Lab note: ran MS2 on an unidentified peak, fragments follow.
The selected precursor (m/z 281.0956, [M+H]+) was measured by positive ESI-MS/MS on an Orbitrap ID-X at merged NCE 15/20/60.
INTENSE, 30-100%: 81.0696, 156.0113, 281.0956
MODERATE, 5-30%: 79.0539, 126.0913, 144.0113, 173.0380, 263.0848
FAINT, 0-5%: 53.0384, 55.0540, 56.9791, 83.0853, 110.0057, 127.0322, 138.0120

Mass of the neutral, [M+H]+ basis: 281.0956 - 1.0073 = 280.0883 Da
Filtering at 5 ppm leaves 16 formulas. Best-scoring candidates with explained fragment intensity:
C11H10F2N6O -0.3 ppm, 91%
C13H16N2O3S +0.6 ppm, 98%
C10H17FN2O4S -3.5 ppm, 92%
C7H17N6O2PS +4.3 ppm, 93%
C8H11F3N6O2 -4.4 ppm, 47%
In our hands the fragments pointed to C13H16N2O3S: +0.6 ppm, RDBE 7.
Product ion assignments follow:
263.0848 C13H15N2O2S+, loss of water (H2O)
173.0380 C6H9N2O2S+, loss of C7H8O
156.0113 C6H6NO2S+, loss of C7H11NO
144.0113 C5H6NO2S+, loss of C8H11NO
126.0913 C7H12NO+, loss of C6H5NO2S
81.0696 C6H9+, loss of C7H8N2O3S
79.0539 C6H7+, loss of C7H10N2O3S
The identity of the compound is O=C(O)c1csc(CCNC(=O)C2CC=CCC2)n1, formula C13H16N2O3S.
